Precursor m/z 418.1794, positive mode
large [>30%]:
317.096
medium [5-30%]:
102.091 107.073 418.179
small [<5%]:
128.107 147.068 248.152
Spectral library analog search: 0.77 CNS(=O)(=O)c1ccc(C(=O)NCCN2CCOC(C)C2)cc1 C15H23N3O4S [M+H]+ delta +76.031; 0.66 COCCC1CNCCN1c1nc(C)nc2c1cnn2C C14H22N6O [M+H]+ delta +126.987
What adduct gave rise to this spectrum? [M+H]+
What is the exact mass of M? 417.1722
Write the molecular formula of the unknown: C21H27N3O4S
Peak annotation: 317.096 C16H17N2O3S+; 248.152 C14H20N2O2+; 147.068 C9H9NO+; 128.107 C7H14NO+; 107.073 C7H9N+; 102.091 C5H12NO+
Resolved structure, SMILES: CC1CN(CCNC(=O)c2cccc(S(=O)(=O)N(C)c3ccccc3)c2)CCO1
Which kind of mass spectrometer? Orbitrap ID-X
CE: NCE 30
